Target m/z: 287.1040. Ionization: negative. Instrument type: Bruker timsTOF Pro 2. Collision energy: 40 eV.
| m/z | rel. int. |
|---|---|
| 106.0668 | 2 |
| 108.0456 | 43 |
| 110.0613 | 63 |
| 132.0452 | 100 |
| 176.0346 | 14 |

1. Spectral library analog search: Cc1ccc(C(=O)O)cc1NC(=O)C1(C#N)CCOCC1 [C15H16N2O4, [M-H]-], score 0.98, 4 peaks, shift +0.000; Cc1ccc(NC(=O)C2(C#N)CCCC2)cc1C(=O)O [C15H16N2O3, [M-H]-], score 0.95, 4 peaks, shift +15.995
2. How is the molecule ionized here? [M-H]-
3. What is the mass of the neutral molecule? 288.1110
4. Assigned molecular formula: C15H16N2O4
5. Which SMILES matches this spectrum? Cc1ccc(NC(=O)C2(C#N)CCOCC2)cc1C(=O)O
